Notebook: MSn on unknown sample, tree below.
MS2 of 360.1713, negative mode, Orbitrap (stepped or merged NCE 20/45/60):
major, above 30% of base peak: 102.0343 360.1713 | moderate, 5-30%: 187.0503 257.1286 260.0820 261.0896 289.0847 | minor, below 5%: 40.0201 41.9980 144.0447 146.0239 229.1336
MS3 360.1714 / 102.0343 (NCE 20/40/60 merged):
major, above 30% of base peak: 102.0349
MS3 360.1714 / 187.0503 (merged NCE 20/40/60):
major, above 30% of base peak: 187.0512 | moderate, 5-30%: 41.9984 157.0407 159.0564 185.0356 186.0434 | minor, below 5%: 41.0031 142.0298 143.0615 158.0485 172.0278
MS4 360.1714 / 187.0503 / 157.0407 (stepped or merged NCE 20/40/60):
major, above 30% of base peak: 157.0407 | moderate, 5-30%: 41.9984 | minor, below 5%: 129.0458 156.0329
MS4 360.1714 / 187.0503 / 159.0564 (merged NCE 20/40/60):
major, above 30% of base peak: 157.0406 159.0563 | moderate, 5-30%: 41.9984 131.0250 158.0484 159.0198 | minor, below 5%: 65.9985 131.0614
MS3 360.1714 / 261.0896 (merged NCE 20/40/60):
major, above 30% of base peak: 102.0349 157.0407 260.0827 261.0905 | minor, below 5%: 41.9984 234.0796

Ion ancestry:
C22H22N3O2-, minus C15H18N2O2 gives C7H4N-
C22H22N3O2-, minus C12H15N gives C10H7N2O2-, minus CH2O gives C9H5N2O-
C22H22N3O2-, minus C12H15N gives C10H7N2O2-, minus CO gives C9H7N2O-
C22H22N3O2-, minus C6H11O gives C16H11N3O-
ADDUCT: [M-H]-
FORMULA: C22H23N3O2
SMILES: CC(C)CCN1C(=O)CCc2cc(NC(=O)c3ccc(C#N)cc3)ccc21
